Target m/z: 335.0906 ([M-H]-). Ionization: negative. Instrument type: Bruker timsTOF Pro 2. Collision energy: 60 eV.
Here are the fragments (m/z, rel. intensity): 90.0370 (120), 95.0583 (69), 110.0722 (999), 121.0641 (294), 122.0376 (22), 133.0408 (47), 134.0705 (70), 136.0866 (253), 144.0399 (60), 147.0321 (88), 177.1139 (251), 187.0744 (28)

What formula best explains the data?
C15H17ClN4O3
Structural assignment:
c1(Cl)ccc(C(=O)NC2CCCN(c3cc(C)nn3C)C2=O)o1
Best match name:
5-chloro-N-[1-(1,3-dimethyl-1H-pyrazol-5-yl)-2-oxopiperidin-3-yl]furan-2-carboxamide
